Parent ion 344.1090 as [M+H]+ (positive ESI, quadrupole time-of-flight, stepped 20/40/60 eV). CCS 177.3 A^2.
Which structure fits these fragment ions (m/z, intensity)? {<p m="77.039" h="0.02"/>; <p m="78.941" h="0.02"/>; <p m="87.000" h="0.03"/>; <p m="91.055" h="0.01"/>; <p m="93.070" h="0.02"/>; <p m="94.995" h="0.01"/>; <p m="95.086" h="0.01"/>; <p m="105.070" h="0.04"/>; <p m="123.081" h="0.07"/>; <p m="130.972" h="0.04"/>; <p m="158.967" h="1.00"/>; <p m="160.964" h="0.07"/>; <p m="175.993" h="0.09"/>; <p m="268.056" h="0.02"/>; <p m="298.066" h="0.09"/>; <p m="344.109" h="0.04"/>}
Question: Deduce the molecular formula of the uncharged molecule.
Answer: C16H22ClNO3S
Question: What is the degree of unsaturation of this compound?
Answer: 6
Question: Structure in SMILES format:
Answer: CCOC1CC(NC(=O)c2scc(C)c2Cl)C12CCOCC2
